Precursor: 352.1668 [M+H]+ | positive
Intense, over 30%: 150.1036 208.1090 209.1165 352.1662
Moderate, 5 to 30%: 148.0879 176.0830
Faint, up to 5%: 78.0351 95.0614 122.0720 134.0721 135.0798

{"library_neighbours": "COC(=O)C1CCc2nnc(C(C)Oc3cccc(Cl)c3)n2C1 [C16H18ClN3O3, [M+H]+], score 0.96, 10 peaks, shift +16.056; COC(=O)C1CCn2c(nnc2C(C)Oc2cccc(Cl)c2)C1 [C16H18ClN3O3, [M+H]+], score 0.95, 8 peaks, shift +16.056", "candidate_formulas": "C9H24ClF2N7O3 (-0.6 ppm), C14H26ClF4NO2 (+2.0 ppm), C20H21N3O3 (+3.5 ppm), C15H22ClN7O (+5.9 ppm), C11H24F3N3O6 (-6.3 ppm); 50 CHNOPSFCl formulas within 10 ppm", "formula": "C20H21N3O3", "fragments": "208.1090 C10H14N3O2+; 176.0830 C9H10N3O+; 150.1036 C8H12N3+; 148.0879 C8H10N3+", "rdbe": "12", "smiles": "c1c(OC(C)c2nnc3n2CC(C(=O)OC)CC3)ccc2ccccc12", "instrument": "Bruker timsTOF Pro 2", "collision_energy": "20/40/60 eV combined", "ccs": "184.8"}
